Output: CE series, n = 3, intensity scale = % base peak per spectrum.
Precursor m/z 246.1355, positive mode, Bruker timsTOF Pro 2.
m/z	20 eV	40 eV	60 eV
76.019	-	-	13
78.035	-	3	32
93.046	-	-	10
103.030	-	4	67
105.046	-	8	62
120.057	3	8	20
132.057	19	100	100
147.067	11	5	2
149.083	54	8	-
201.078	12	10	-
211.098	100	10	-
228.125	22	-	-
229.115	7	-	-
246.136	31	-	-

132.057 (C7H6N3+) becomes the base peak at high energy, while 211.098 (C12H11N4+) holds that role at low energy.
adduct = [M+H]+
fragments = 228.125 C12H14N5+, 211.098 C12H11N4+, 201.078 C10H9N4O+, 149.083 C7H9N4+, 147.067 C7H7N4+, 132.057 C7H6N3+, 120.057 C6H6N3+, 103.030 C6H3N2+
formula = C12H15N5O
smiles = NC1(C(=O)NCc2nc3cccnc3[nH]2)CCC1
name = 1-amino-N-({3H-imidazo[4,5-b]pyridin-2-yl}methyl)cyclobutane-1-carboxamide
